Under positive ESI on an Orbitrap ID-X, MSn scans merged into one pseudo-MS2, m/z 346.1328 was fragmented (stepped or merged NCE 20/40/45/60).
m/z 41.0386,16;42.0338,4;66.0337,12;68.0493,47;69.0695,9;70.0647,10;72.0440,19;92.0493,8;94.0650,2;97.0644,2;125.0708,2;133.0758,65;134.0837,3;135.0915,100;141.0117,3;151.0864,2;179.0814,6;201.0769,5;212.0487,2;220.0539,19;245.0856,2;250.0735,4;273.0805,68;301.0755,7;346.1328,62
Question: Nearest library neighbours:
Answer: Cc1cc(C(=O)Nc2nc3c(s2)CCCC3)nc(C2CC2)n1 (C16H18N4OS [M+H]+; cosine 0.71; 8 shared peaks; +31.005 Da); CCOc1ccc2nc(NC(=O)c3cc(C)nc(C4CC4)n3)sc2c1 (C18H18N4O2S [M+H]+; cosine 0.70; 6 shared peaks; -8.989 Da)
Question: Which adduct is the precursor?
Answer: [M+H]+
Question: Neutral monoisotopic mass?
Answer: 345.1259
Question: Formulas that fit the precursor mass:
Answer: C16H19N5O2S (-1.2 ppm), C11H22F2N3O5P (-2.9 ppm), C24H15N3 (-3.1 ppm); 29 CHNOPSFCl formulas within 5 ppm
Question: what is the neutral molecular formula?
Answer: C16H19N5O2S
Question: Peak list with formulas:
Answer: 273.0805 C13H13N4OS+; 135.0915 C8H11N2+; 133.0758 C8H9N2+
Question: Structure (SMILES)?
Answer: Cc1cc(C(=O)Nc2nc(C)c(C(=O)N(C)C)s2)nc(C2CC2)n1
